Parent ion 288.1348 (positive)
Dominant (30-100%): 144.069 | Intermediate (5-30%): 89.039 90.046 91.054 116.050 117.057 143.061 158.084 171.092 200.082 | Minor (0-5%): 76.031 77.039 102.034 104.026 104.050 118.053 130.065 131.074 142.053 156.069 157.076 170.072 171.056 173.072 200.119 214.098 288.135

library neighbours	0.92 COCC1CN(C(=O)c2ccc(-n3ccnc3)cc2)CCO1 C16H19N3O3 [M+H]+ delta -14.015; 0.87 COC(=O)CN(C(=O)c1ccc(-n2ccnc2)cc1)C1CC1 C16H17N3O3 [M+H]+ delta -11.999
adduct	[M+H]+
formula	C15H17N3O3
smiles	O=C(c1ccc(-n2ccnc2)cc1)N1CCOC(CO)C1
name	[(2R)-4-[4-(1H-imidazol-1-yl)benzoyl]morpholin-2-yl]methanol
instrument	Bruker timsTOF Pro 2
collision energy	60 eV
ccs	177.7
